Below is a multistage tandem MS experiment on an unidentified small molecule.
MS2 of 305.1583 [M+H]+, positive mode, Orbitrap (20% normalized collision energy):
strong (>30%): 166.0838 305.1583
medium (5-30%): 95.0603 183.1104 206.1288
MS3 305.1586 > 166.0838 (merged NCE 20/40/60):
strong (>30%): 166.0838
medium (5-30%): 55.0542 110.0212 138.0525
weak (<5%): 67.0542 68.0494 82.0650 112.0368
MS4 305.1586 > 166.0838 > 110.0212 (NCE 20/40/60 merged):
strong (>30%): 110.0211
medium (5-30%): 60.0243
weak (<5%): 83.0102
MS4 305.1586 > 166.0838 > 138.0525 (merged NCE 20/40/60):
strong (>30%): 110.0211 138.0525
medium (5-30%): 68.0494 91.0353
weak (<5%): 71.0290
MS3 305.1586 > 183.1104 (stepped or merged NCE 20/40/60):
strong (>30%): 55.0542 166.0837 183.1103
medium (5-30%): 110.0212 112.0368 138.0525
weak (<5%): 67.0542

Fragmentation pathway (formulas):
C13H20F3N4O+ -(C6H9N3O)-> C7H11F3N+ -(C4H8)-> C3H3F3N+
C13H20F3N4O+ -(C6H9N3O)-> C7H11F3N+ -(C2H4)-> C5H7F3N+
C13H20F3N4O+ -(C6H6N2O)-> C7H14F3N2+
What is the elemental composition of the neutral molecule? C13H19F3N4O. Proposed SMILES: Cn1cc(CC(=O)NC2CCN(CC(F)(F)F)CC2)cn1.
